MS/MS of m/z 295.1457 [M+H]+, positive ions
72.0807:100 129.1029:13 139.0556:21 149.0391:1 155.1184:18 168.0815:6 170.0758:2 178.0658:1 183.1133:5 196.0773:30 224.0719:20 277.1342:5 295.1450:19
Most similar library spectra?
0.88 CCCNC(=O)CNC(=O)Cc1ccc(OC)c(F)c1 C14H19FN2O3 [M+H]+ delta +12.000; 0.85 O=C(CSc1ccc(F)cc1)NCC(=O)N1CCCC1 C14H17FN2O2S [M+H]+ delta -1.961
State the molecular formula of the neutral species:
C15H19FN2O3
Identify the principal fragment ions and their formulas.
224.0719 C11H11FNO3+; 196.0773 C10H11FNO2+; 183.1133 C9H15N2O2+; 168.0815 C9H11FNO+; 155.1184 C8H15N2O+; 139.0556 C8H8FO+; 129.1029 C6H13N2O+; 72.0807 C4H10N+
Annotation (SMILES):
O=C(NCC(=O)N1CCCC1)C(C)Oc1cccc(F)c1
Instrument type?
Bruker timsTOF Pro 2
Collision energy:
20 eV
CCS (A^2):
171.9
